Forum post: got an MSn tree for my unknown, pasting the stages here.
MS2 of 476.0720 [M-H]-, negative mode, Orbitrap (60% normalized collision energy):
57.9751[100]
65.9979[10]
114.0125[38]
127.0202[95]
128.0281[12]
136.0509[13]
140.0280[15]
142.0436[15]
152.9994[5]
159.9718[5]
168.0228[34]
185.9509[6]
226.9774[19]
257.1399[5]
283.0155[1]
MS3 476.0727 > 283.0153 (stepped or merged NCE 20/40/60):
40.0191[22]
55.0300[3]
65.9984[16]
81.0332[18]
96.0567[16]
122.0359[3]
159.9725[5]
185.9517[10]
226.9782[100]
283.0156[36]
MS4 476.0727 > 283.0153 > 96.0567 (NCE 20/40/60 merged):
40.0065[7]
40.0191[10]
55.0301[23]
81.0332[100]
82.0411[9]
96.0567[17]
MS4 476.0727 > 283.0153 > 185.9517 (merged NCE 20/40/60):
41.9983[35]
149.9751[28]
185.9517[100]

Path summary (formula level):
C21H20Cl2N5O2S- -(C10H11NOS)-> C11H9Cl2N4O- -(C7H3Cl2NO)-> C4H6N3-
C21H20Cl2N5O2S- -(C10H11NOS)-> C11H9Cl2N4O- -(C4H7N3)-> C7H2Cl2NO-
FORMULA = C21H21Cl2N5O2S
SMILES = CC(NC(=O)CSc1nnc(CC(=O)Nc2ccc(Cl)c(Cl)c2)n1C)c1ccccc1
